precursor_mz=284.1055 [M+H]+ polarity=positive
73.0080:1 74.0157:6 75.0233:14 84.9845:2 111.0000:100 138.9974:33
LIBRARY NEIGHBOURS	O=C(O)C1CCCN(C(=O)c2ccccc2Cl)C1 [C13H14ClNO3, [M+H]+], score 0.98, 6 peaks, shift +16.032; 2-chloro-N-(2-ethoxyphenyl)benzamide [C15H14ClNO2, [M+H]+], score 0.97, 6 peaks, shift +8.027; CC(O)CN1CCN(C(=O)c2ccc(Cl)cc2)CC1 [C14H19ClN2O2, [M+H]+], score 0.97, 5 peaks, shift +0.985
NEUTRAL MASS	283.0975
FORMULA	C14H18ClNO3
FRAGMENTS	111.0000 C6H4Cl+, 75.0233 C6H3+, 74.0157 C6H2+
SMILES	COC(=O)C(CC(C)C)NC(=O)c1ccccc1Cl
INSTRUMENT	Bruker timsTOF Pro 2
COLLISION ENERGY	60 eV
